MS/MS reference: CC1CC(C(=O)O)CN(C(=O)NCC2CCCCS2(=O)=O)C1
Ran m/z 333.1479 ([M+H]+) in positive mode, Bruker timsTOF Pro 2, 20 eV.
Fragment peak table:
strong (>30%): 333.148 [C14H25N2O5S+] 164.075 [C6H14NO2S+] 144.102 [C7H14NO2+]
medium (5-30%): 315.137 [C14H23N2O4S+] 170.082 [C8H12NO3+] 142.087 [C7H12NO2+] 166.071
weak (<5%): 126.092 [C7H12NO+] 98.096 [C6H12N+] 317.135
CCS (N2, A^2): 170.8
